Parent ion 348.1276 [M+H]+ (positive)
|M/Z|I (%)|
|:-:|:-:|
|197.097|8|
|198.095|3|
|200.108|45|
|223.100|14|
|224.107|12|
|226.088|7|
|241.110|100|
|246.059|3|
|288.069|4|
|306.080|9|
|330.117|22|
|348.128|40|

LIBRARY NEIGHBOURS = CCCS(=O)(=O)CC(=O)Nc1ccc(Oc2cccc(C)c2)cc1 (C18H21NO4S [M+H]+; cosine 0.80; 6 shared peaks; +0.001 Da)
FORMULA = C18H21NO4S
GROUPS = amide, sulfone, benzene ring
SMILES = Cc1cccc(Oc2ccc(NC(=O)CS(=O)(=O)C(C)C)cc2)c1
INSTRUMENT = Bruker timsTOF Pro 2
COLLISION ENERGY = 20 eV
CCS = 190.7
